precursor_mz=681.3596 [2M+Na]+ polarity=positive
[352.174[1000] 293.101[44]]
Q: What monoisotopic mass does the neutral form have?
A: 329.1852
Q: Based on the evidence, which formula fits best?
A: C17H23N5O2
Q: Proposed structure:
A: Cc1nn(C)c(C)c1C(=O)Nc1cccc(NC(=O)NC(C)C)c1
Q: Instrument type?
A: Bruker timsTOF Pro 2
Q: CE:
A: 20/40/60 eV combined
Q: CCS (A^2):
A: 256.9
